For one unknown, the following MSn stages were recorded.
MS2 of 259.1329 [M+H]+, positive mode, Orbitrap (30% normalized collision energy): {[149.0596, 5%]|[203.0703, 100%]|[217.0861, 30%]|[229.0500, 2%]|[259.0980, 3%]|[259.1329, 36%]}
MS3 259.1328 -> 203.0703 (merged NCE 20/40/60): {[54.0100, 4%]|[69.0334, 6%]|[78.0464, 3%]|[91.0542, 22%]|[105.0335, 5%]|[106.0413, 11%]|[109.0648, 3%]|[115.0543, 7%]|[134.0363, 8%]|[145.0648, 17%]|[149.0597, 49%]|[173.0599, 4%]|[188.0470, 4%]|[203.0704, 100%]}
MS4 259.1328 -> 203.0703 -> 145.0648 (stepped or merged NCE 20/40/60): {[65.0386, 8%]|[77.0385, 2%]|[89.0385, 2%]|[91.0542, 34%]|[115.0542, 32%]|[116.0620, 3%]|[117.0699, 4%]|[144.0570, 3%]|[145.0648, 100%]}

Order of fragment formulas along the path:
C16H19O3+ -(C4H8)-> C12H11O3+ -(C2H2O2)-> C10H9O+
Proposed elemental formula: C16H18O3. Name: 2-Methoxy-5-methyl-3-(2-methylbut-3-en-2-yl)chromen-4-one. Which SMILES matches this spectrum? C=CC(C)(C)c1c(OC)oc2cccc(C)c2c1=O.
